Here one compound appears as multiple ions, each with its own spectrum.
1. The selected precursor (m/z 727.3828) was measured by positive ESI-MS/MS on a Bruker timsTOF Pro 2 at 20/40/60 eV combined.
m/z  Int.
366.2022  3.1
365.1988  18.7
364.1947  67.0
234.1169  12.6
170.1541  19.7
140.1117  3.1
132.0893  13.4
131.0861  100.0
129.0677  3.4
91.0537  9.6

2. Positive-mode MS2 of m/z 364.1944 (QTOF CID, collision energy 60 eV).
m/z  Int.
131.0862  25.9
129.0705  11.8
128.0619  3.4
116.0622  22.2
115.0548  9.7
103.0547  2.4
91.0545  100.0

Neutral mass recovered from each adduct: 363.1878 from 727.3828 as [2M+H]+, 363.1871 from 364.1944 as [M+H]+.
Based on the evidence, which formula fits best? C20H29NO3S
What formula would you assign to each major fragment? from the [M+H]+ precursor, 131.0862 C10H11+; 129.0705 C10H9+; 116.0622 C9H8+; 115.0548 C9H7+; 91.0545 C7H7+
Enter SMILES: CC1CCCCC1NC(=O)C(C)S(=O)(=O)Cc1ccccc1C1CC1
